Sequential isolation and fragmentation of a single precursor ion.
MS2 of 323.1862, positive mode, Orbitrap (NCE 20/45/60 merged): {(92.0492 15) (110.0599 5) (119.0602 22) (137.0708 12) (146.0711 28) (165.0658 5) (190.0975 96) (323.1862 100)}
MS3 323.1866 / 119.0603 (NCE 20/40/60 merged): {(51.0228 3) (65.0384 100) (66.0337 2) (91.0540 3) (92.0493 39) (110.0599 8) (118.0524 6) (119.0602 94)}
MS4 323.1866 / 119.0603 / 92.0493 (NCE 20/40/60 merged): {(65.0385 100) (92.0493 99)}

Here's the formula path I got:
C19H23N4O+, minus C12H16N2O gives C7H7N2+, minus CHN gives C6H6N+
ADDUCT: [M+H]+
FORMULA: C19H22N4O
SMILES: O=C(NCCN1CCc2ccccc2C1)c1cc(C2CC2)ncn1
